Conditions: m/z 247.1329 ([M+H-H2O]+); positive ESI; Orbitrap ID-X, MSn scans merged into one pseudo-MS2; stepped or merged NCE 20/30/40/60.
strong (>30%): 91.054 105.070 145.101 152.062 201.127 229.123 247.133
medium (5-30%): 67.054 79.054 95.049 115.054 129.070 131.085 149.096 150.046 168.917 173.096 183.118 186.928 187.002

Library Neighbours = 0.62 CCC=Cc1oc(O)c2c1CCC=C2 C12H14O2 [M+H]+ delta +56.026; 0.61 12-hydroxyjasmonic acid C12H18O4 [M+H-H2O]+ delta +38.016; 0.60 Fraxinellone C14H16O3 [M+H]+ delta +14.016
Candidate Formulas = C15H20O4 (+0.1 ppm), C8H17F5N4 (-4.4 ppm), C16H16N4 (-5.0 ppm); 8 CHNOPSFCl formulas within 5 ppm
Formula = C15H20O4
Precursor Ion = C15H19O3+
Smiles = C=C1C(=O)OCC1CC=C(C)CC1CC(C)C(=O)O1
Name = (4R)-3-methylidene-4-[(E)-3-methyl-4-(4-methyl-5-oxooxolan-2-yl)but-2-enyl]oxolan-2-one
